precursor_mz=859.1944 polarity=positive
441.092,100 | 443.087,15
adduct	[2M+Na]+
formula	C20H22N2O4S2
name	N-(1,1-dioxo-1lambda6-thiolan-3-yl)-N-[(furan-2-yl)methyl]-3,4,6-trimethylthieno[2,3-b]pyridine-2-carboxamide
smiles	S1(=O)(=O)CCC(N(Cc2ccco2)C(=O)c2sc3nc(C)cc(C)c3c2C)C1
instrument	Bruker timsTOF Pro 2
collision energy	60 eV
ccs	275.9
